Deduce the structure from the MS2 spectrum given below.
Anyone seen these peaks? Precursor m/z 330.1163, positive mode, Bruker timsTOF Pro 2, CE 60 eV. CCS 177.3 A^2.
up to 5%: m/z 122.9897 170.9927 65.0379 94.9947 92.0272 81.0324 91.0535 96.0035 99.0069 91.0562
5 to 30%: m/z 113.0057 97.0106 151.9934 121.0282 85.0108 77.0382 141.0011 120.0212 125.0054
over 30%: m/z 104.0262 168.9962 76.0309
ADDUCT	[M+H]+
NEUTRAL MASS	329.1086
FRAGMENTS	168.9962 C7H5O3S+, 151.9934 C7H4O2S+, 141.0011 C6H5O2S+, 113.0057 C5H5OS+, 104.0262 C7H4O+, 97.0106 C5H5S+, 77.0382 C6H5+, 76.0309 C6H4+
FORMULA	C18H19NO3S
RDBE	10
GROUPS	amide; benzene ring
SMILES	CCS(=O)(=O)c1ccccc1C(=O)Nc1ccc2c(c1)CCC2
